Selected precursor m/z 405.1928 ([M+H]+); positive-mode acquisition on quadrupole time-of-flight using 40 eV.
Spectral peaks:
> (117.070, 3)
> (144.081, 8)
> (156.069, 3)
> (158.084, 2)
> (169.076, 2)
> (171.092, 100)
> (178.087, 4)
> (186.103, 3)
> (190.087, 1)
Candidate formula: C23H24N4O3
Determine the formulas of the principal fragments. 178.087 C10H12NO2+, 171.092 C11H11N2+, 144.081 C10H10N+
Inferred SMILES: c1ccc(N2CCCC2=O)cc1OCC(=O)NC(C)c1ccc(-n2ccnc2)cc1
Which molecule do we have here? N-{1-[4-(1H-imidazol-1-yl)phenyl]ethyl}-2-[3-(2-oxopyrrolidin-1-yl)phenoxy]acetamide
